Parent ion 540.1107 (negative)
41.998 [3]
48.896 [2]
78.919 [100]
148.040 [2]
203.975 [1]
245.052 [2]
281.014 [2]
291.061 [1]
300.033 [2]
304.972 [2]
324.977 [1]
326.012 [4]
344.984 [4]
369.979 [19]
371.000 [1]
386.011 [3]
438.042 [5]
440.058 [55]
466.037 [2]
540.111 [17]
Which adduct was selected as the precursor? [M-H]-
Which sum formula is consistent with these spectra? C27H26BrF2N3O2
Fragment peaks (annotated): 440.058 C22H17BrF2N3-; 438.042 C22H15BrF2N3-; 386.011 C18H11BrF2N3-; 369.979 C17H7BrF2N3-; 344.984 C16H8BrF2N2-; 78.919 Br-; 41.998 CNO-
Which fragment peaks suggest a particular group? 78.919 = bromide, 41.998 = cyanate
SMILES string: c1(-c2cnc(C3CC4(CC4)CN3C(=O)OC(C)(C)C)[nH]2)ccc2c(c1)C(F)(F)c1cc(Br)ccc1-2
Which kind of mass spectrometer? Orbitrap ID-X, MSn scans merged into one pseudo-MS2
Collision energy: stepped or merged NCE 20/40/45/60
